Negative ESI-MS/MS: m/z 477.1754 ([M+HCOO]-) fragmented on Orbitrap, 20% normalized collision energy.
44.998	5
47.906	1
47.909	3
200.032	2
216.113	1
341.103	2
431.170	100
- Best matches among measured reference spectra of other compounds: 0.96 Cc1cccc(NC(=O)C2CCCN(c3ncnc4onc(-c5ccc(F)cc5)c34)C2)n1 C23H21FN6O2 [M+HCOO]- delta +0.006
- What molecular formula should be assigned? C22H23F3N4O2
- Which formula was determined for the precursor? C23H24F3N4O4-
- What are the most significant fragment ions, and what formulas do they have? 431.170 C22H22F3N4O2-
- Can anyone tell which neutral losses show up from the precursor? CH2O2 (formic acid from the adduct) to 431.170
- Structure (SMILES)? Cc1cc(-c2nnc(C3CCC3)o2)c(C)n1CC(=O)NCc1ccccc1C(F)(F)F
